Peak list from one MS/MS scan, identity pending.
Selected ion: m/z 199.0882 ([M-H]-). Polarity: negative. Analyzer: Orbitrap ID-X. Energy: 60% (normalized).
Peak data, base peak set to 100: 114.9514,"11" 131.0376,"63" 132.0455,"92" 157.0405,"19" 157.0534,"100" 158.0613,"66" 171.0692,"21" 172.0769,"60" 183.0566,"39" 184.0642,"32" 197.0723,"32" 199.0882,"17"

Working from [M-H]-: M = 199.0882 + 1.0073 = 200.0955 Da.
Accurate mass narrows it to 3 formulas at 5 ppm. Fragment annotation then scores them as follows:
C4H14ClFN6 +1.1 ppm, 66%
C12H12N2O +2.6 ppm, 98%
C9H13FN2O2 -3.1 ppm, 0%
The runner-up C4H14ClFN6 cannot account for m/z 132.0455, which C12H12N2O explains as C8H6NO-.
Top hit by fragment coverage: C12H12N2O [+2.6 ppm, RDBE 8]
With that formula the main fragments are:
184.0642 C11H8N2O-, loss of a methyl radical (CH3)
183.0566 C11H7N2O-, loss of CH4
172.0769 C11H10NO-, loss of hydrogen cyanide (CHN)
158.0613 C10H8NO-, loss of acetonitrile (C2H3N)
157.0534 C10H7NO-, loss of C2H4N
132.0455 C8H6NO-, loss of C4H5N
131.0376 C8H5NO-, loss of C4H6N
Matched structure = harmalol, C12H12N2O, CC1=NCCc2c1[nH]c1cc(O)ccc21
Classification: Alkaloids and derivatives / Harmala alkaloids
Source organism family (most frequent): Nitrariaceae
